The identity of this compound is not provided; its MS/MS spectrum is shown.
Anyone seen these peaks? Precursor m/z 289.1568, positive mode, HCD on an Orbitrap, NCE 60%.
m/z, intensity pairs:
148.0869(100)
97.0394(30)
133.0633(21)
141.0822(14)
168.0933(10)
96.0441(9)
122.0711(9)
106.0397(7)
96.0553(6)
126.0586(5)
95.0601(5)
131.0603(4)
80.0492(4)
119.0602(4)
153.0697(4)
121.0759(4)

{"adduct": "[M+H]+", "formula": "C14H17FN6", "smiles": "CCc1ncnc(N2CCN(c3ncccn3)CC2)c1F"}
